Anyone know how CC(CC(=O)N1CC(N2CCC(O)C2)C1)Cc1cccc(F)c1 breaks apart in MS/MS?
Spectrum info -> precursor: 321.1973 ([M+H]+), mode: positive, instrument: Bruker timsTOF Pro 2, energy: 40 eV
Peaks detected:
Mass,Rel. Int.
88.0758,9
96.0809,9
100.0760,74
108.0810,44
109.0452,86
114.0917,17
126.0917,100
142.1103,17
143.1183,10
161.0767,23
179.0870,19
CCS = 170.8
